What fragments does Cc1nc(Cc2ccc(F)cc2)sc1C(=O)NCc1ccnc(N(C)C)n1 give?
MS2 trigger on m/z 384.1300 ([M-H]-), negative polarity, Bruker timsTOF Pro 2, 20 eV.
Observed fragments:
mz;intensity;assignment
70.996;8;
177.078;64;C8H9N4O-
206.045;100;C11H9FNS-
384.130;59;C19H19FN5OS-
CCS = 205.7
